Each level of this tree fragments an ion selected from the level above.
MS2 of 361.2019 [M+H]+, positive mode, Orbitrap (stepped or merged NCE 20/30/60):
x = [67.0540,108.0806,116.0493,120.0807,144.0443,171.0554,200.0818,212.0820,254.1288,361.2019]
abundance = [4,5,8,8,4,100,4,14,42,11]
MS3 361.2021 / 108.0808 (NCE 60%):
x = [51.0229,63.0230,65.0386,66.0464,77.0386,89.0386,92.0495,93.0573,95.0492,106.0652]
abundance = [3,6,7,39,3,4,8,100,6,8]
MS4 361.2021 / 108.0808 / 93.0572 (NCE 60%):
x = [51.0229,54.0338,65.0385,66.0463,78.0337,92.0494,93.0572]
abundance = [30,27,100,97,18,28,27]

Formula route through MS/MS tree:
C22H25N4O+, minus C15H15N3O gives C7H10N+, minus CH3 gives C6H7N+
Formula:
C22H24N4O
Which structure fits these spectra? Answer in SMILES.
CN(c1ccccc1)C1CCN(C(=O)c2ccnn2-c2ccccc2)CC1
